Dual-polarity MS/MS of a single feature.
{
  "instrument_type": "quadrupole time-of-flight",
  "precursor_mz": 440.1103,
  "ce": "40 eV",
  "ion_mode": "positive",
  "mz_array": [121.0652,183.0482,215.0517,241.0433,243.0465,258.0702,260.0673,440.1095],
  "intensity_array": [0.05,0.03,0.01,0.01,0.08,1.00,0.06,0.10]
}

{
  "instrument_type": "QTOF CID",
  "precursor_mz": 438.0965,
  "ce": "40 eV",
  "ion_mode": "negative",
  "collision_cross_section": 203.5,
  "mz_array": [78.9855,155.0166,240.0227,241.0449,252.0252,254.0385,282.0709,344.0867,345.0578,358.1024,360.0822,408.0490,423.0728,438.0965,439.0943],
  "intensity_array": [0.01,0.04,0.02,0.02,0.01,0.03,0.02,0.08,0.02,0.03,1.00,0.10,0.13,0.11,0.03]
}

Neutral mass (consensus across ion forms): 439.1030 from 440.1103 as [M+H]+, 439.1038 from 438.0965 as [M-H]-
formula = C22H21N3O3S2
fragments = from the [M+H]+ precursor, 258.0702 C13H12N3OS+
smiles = COc1ccc(-c2csc3ncnc(NC(C)c4ccc(S(C)(=O)=O)cc4)c23)cc1
name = N-[1-(4-methanesulfonylphenyl)ethyl]-5-(4-methoxyphenyl)thieno[2,3-d]pyrimidin-4-amine
